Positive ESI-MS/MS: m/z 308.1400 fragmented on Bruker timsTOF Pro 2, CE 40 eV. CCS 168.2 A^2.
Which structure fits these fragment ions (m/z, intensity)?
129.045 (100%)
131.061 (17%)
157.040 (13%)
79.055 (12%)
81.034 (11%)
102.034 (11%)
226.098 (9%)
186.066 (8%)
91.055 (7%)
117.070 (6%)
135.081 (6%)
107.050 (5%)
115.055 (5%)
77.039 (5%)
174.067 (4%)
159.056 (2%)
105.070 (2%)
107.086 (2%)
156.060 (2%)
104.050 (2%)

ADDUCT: [M+H]+
FORMULA: C18H17N3O2
GROUPS: amide, benzene ring, piperidine, furan
SMILES: O=C(c1nncc2ccccc12)N1CCCCC1c1ccco1
